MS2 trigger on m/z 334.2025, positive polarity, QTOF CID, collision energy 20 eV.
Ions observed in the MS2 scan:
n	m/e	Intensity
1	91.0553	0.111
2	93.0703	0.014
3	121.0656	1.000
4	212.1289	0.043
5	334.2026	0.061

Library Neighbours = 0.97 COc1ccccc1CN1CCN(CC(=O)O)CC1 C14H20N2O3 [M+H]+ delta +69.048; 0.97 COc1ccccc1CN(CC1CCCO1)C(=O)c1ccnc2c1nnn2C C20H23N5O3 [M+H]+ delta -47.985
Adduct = [M+H]+
Formula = C19H27NO4
Fragments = 212.1289 C11H18NO3+, 121.0656 C8H9O+, 91.0553 C7H7+
Smiles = COc1ccccc1COC1CCN(C(=O)C2OCCC2C)CC1
Name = 4-[(2-methoxyphenyl)methoxy]-1-[(2S,3R)-3-methyloxolane-2-carbonyl]piperidine
